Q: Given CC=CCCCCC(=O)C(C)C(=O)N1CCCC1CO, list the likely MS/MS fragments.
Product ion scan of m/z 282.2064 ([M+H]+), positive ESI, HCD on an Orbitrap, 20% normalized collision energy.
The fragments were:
**major (over 30%)** 84.0805 102.0910 128.0703 264.1958 282.2066
**moderate (5 to 30%)** 140.1068
**minor (up to 5%)** 85.0645 100.0754 125.0958 155.1428
